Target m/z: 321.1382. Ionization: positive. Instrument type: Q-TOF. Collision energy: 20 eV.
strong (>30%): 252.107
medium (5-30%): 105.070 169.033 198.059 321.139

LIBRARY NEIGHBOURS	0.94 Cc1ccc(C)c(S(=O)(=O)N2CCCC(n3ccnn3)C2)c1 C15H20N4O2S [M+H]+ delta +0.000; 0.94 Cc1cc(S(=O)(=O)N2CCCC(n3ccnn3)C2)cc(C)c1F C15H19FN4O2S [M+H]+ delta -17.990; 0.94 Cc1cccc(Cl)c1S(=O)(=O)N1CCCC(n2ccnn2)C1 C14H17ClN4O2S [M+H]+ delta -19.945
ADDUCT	[M+H]+
CANDIDATE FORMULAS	C15H20N4O2S (+0.7 ppm), C14H22ClFN2O3 (+2.0 ppm), C12H24ClF3N2S (+2.6 ppm), C14H25Cl2F3 (+7.4 ppm); 47 CHNOPSFCl formulas within 10 ppm
FORMULA	C15H20N4O2S
FRAGMENTS	252.107 C13H18NO2S+, 198.059 C9H12NO2S+, 169.033 C8H9O2S+
SMILES	Cc1ccc(S(=O)(=O)N2CCCC(n3ccnn3)C2)c(C)c1
